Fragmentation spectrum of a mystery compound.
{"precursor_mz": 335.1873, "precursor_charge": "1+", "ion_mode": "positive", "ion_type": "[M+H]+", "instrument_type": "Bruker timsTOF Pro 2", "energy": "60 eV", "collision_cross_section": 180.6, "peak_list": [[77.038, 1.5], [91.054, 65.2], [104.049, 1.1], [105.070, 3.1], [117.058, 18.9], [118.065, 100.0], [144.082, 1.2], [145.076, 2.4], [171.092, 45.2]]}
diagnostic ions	91.054 = benzyl/tropylium
formula	C20H22N4O
rdbe	12
groups	urea; benzene ring; imidazole
smiles	CC(NC(=O)NCCc1ccccc1)c1nc(-c2ccccc2)c[nH]1
